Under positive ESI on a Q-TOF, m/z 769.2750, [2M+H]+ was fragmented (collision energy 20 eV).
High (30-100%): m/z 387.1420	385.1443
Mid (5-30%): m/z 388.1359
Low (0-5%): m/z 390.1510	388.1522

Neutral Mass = 384.1353
Formula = C20H21ClN4O2
